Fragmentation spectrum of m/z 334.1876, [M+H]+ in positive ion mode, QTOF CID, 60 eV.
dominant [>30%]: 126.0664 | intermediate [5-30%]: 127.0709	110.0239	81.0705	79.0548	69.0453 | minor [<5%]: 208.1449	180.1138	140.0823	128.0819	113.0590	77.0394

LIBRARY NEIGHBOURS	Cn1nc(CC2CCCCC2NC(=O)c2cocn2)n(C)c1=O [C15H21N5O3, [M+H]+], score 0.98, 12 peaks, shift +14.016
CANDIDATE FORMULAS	C16H23N5O3 (+0.7 ppm), C12H27F3N3O2P (+3.1 ppm), C10H25F2N5O5 (-6.2 ppm), C16H23F4N3 (-7.5 ppm); 21 CHNOPSFCl formulas within 10 ppm
FORMULA	C16H23N5O3
PRECURSOR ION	C16H24N5O3+
FRAGMENTS	180.1138 C9H14N3O+; 140.0823 C6H10N3O+; 128.0819 C5H10N3O+; 126.0664 C5H8N3O+; 110.0239 C5H4NO2+; 81.0705 C6H9+; 79.0548 C6H7+; 69.0453 C3H5N2+
GROUPS	amide
SMILES	Cn1nc(CC2CCCCC2NC(=O)c2nocc2C)n(C)c1=O
